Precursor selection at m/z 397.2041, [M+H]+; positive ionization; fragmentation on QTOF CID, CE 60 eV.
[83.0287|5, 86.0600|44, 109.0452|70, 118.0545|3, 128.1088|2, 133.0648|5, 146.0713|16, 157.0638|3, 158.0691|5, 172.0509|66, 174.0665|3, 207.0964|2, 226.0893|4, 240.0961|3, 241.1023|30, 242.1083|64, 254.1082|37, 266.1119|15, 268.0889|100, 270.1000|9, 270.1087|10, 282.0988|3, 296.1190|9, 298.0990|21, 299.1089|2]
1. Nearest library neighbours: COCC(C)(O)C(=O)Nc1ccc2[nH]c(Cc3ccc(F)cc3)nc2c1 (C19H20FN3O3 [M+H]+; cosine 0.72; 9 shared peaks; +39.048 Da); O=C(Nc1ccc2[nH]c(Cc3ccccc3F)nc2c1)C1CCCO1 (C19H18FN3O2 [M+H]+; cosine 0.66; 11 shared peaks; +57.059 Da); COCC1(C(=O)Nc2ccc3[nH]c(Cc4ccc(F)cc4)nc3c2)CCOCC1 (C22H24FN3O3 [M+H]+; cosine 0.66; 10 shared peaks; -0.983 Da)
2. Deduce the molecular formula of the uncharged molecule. C22H25FN4O2
3. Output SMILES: CC(C)N1CCOC(C(=O)Nc2ccc3[nH]c(Cc4ccccc4F)nc3c2)C1
